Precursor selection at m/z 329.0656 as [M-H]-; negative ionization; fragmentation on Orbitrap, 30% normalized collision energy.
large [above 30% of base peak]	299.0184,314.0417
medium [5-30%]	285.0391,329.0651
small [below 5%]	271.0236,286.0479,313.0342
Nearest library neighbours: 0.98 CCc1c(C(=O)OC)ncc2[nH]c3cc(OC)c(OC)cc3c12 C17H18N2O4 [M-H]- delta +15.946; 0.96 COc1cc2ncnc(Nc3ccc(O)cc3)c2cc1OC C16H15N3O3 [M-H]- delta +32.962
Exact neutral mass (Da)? 330.0740
MolecularFormula: C17H14O7
Write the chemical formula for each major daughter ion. 314.0417 C16H10O7-; 299.0184 C15H7O7-; 285.0391 C15H9O6-
Which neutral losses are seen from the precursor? CH3 (a methyl radical) to 314.0417
State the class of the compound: Anthraquinones
Give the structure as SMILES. Oc1cc2c(c(O)c1OC)C(=O)c1c(cc(C)c(O)c1OC)C2=O
Title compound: Aurantio-obtusin
Exam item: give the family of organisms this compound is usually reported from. Fabaceae
